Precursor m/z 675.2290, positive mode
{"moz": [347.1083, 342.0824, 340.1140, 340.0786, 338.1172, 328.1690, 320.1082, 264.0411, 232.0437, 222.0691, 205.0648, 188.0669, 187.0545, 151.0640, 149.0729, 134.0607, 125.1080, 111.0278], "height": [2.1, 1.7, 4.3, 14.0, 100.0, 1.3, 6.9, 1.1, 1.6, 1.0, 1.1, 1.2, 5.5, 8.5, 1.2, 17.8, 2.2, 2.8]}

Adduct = [2M+H]+
Neutral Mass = 337.1096
Formula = C15H19N3O4S
Smiles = Cc1c(NS(=O)(=O)c2cn(CC(C)C)cn2)cccc1C(=O)O
Name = 2-methyl-3-[1-(2-methylpropyl)-1H-imidazole-4-sulfonamido]benzoic acid
Instrument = Bruker timsTOF Pro 2
Collision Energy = stepped 20/40/60 eV
Ccs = 244.3
